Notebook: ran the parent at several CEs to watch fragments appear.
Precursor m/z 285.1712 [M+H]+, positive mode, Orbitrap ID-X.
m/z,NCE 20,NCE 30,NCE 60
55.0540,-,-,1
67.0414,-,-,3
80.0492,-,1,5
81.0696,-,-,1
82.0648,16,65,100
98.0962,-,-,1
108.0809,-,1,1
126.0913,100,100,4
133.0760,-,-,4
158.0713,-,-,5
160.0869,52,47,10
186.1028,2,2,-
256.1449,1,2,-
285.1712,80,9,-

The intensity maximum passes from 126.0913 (C7H12NO+) at low energy to 82.0648 (C5H8N+) at high energy.
Fragments	160.0869 C9H10N3+; 126.0913 C7H12NO+; 82.0648 C5H8N+
Formula	C16H20N4O
Smiles	C1NCCC1CCC(=O)Nc1ccc(-n2cccn2)cc1
